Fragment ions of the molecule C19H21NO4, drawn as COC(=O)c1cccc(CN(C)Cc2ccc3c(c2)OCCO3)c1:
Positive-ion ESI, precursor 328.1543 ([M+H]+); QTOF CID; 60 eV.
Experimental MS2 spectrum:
DOMINANT (above 30% of base peak) | 77.039; 123.045; 149.060
INTERMEDIATE (5-30%) | 91.054; 93.070; 103.054; 105.034; 121.065; 131.050
CCS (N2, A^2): 181.5
